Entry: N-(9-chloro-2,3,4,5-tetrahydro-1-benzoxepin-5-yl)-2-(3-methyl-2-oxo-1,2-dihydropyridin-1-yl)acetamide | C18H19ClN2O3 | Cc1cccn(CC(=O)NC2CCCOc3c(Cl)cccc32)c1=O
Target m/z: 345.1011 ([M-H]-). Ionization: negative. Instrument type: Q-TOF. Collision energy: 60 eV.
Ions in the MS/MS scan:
strong (>30%): 108.046 [C6H6NO-] 126.996 [C6H4ClO-]
medium (5-30%): 92.051 [C6H6N-] 94.042 94.066 [C6H8N-] 107.040 122.063 [C7H8NO-]
weak (<5%): 95.051 [C6H7O-] 120.045 [C7H6NO-]
CCS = 184.3
